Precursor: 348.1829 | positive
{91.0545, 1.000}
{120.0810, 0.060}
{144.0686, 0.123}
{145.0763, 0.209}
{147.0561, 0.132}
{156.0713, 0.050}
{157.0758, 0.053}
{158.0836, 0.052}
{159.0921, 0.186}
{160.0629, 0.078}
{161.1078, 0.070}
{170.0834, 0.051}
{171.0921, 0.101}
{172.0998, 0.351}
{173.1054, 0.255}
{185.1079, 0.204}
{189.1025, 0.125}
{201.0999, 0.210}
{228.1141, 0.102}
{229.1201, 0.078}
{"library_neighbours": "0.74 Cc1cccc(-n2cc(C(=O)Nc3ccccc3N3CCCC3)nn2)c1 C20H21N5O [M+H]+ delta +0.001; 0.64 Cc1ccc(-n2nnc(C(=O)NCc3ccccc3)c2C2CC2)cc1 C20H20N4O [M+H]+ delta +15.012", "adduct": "[M+H]+", "neutral_mass": "347.1746", "candidate_formulas": "C9H24ClF2N9O (-1.2 ppm), C20H21N5O (+2.9 ppm), C11H28Cl2FN7 (-3.2 ppm), C14H26ClN5O3 (+9.2 ppm); 38 CHNOPSFCl formulas within 10 ppm", "formula": "C20H21N5O", "fragments": "172.0998 C11H12N2+, 159.0921 C10H11N2+, 147.0561 C8H7N2O+, 145.0763 C9H9N2+, 91.0545 C7H7+", "rdbe": "13", "smiles": "O=C(Nc1ccccc1N1CCCC1)c1cn(Cc2ccccc2)nn1", "instrument": "Bruker timsTOF Pro 2", "collision_energy": "40 eV", "ccs": "189.0"}
